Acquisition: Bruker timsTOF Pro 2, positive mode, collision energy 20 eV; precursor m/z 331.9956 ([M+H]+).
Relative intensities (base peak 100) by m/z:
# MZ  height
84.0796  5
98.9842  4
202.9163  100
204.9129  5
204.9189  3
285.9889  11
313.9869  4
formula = C12H14BrNO3S
neutral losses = H2O (water) to 313.9869, CH2O2 (formic acid (or H2O + CO)) to 285.9889
smiles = Cc1sc(C(=O)N2CCCCC2C(=O)O)cc1Br
